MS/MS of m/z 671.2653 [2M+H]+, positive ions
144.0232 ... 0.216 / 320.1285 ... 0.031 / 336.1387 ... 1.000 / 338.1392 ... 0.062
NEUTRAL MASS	335.1304
FORMULA	C16H21N3O3S
PRECURSOR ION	C32H43N6O6S2+
FRAGMENTS	144.0232 C4H6N3OS+
SMILES	NC(=O)c1cnc(NC(=O)CC23CC4CC(CC(O)(C4)C2)C3)s1
INSTRUMENT	Bruker timsTOF Pro 2
COLLISION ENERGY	40 eV
CCS	240.2
